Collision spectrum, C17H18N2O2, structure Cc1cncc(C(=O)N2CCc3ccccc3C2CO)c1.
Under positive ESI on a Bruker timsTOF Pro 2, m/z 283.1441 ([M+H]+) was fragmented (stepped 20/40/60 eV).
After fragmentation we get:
92.0497 5 C6H6N+
93.0577 15 C6H7N+
94.0652 7 C6H8N+
105.0702 3 C8H9+
120.0448 3 C7H6NO+
122.0606 25 C7H8NO+
132.0813 26 C9H10N+
144.0811 3 C10H10N+
149.0714 4 C8H9N2O+
162.0920 15 C10H12NO+
283.1453 100 C17H19N2O2+
Ion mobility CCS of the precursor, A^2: 171.0
